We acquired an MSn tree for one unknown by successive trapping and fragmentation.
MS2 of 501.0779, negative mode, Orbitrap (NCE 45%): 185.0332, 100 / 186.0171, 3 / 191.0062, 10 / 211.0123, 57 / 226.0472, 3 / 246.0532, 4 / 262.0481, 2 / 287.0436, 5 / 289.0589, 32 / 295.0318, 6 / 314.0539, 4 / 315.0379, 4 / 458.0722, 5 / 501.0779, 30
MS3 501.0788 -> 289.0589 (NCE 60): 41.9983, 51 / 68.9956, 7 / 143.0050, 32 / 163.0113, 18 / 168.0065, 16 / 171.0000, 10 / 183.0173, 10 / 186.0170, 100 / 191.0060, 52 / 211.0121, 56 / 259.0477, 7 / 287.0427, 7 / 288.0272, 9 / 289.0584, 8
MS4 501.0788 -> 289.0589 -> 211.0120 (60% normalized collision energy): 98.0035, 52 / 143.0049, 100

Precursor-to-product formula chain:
C24H11F6N4O2- -(C9H3F3N2O)-> C15H8F3N2O- -(C6H6)-> C9H2F3N2O-
{"adduct": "[M-H]-", "formula": "C24H12F6N4O2", "smiles": "c1c(C(=O)Nc2ccc(C#N)c(C(F)(F)F)c2)cccc1C(=O)Nc1ccc(C#N)c(C(F)(F)F)c1", "name": "DJ-V-159"}
